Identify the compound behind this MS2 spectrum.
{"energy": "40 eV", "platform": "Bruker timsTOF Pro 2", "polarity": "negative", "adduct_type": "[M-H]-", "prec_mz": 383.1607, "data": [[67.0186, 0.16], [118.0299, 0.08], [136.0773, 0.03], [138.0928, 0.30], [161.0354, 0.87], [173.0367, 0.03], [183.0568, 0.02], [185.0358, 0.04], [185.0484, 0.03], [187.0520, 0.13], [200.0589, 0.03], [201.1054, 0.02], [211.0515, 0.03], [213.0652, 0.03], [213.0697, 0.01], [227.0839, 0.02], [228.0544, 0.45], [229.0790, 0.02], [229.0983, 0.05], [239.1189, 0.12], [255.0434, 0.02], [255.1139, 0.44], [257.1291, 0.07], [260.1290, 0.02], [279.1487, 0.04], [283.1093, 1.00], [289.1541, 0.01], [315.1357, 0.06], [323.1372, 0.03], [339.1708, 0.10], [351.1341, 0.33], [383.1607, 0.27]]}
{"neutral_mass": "384.1685", "precursor_ion": "C21H23N2O5-", "fragments": "351.1341 C20H19N2O4-; 283.1093 C16H15N2O3-; 255.1139 C15H15N2O2-; 228.0544 C12H8N2O3-; 187.0520 C10H7N2O2-; 161.0354 C8H5N2O2-; 138.0928 C8H12NO-; 67.0186 C4H3O-", "neutral_losses": "CH4O (methanol) to 351.1341", "formula": "C21H24N2O5", "groups": "ester, amide, methoxy, benzene ring, pyrrolidine, furan", "smiles": "COC(=O)C1CCN(C(=O)c2cccc(NC(=O)c3ccco3)c2)C1C(C)C"}
